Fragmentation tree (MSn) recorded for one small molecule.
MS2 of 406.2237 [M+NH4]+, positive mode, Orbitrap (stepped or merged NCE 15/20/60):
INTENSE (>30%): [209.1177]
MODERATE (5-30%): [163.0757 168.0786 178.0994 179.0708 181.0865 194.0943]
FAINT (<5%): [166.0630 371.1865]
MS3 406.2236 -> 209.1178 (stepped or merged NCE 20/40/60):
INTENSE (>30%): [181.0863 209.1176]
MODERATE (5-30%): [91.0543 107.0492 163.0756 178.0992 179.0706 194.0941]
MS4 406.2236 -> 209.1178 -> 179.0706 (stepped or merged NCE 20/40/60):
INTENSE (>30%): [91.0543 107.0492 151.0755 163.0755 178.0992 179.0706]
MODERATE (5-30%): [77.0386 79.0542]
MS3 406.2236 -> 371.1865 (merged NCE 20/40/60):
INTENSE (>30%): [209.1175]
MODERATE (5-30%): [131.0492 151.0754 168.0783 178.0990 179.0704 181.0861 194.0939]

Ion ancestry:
C22H32NO6+ -(C10H15NO3)-> C12H17O3+ -(C2H6)-> C10H11O3+
C22H32NO6+ -(H5NO)-> C22H27O5+
Top-ranked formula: C22H28O6. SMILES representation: C(C)(Cc1cc(OC)c(OC)c(OC)c1)Oc1ccc(C=CCO)cc1OC.
